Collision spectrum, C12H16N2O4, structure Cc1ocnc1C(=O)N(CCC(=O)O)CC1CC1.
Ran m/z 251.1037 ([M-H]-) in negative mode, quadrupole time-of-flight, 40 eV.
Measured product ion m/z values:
  66.036 | 7 <C4H4N->
  82.030 | 93 <C4H4NO->
  98.062 | 100 <C5H8NO->
  124.027 | 6 <C5H4N2O2->
  125.035 | 5 <C5H5N2O2->
  151.084 | 10
  179.081 | 23 <C9H11N2O2->
  179.094 | 3 <C10H13NO2->
Ion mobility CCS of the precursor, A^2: 160.2
